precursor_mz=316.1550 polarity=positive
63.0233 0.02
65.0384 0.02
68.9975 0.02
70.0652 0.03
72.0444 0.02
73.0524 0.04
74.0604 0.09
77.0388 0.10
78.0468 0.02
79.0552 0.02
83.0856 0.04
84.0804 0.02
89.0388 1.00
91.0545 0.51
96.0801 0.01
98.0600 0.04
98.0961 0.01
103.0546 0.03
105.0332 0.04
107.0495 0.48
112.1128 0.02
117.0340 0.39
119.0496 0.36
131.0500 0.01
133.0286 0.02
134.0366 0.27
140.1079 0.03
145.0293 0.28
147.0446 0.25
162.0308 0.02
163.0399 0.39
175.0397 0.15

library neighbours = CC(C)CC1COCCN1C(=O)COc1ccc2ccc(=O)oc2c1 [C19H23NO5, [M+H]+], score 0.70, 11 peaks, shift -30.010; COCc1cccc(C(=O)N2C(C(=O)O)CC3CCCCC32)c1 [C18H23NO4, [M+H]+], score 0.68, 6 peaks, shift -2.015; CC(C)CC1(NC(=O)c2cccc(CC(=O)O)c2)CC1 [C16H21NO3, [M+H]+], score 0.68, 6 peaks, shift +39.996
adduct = [M+H]+
formula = C18H21NO4
fragments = 175.0397 C10H7O3+; 163.0399 C9H7O3+; 147.0446 C9H7O2+; 145.0293 C9H5O2+; 134.0366 C8H6O2+; 119.0496 C8H7O+; 117.0340 C8H5O+; 107.0495 C7H7O+
smiles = CN(C(=O)COc1ccc2ccc(=O)oc2c1)C1CCCCC1
instrument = Bruker timsTOF Pro 2
collision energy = 60 eV
ccs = 182.6
